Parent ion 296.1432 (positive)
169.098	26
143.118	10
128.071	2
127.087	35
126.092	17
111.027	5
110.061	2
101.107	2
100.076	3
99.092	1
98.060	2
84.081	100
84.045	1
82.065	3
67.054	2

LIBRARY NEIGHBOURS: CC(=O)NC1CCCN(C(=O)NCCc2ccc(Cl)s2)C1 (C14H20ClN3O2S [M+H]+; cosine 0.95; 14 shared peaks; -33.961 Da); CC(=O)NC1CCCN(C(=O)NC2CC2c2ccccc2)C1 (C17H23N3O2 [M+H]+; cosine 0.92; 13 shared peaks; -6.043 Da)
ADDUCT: [M+H]+
NEUTRAL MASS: 295.1354
FORMULA: C14H21N3O2S
FRAGMENTS: 169.098 C8H13N2O2+, 143.118 C7H15N2O+, 127.087 C6H11N2O+, 126.092 C7H12NO+, 111.027 C6H7S+, 100.076 C5H10NO+, 84.081 C5H10N+, 82.065 C5H8N+
DIAGNOSTIC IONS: 84.081 = tetrahydropyridinium (piperidine type)
SMILES: C1CC(NC(C)=O)CN(C(=O)NCCc2ccsc2)C1
INSTRUMENT: Bruker timsTOF Pro 2
COLLISION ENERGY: 40 eV
CCS: 164.5
